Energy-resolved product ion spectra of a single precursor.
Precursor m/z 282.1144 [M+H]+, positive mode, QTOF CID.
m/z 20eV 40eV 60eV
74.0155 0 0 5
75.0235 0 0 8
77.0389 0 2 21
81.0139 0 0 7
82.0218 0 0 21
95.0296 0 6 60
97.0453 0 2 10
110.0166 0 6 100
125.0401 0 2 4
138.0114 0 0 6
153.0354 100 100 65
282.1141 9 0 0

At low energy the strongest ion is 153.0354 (C8H6FO2+), but at high energy 110.0166 (C6H3FO+) outgrows it.
{"fragments": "153.0354 C8H6FO2+; 110.0166 C6H3FO+; 97.0453 C6H6F+; 95.0296 C6H4F+; 82.0218 C5H3F+; 77.0389 C6H5+", "formula": "C14H16FNO4", "smiles": "COc1ccc(C(=O)N(CC(=O)O)CC2CC2)c(F)c1"}
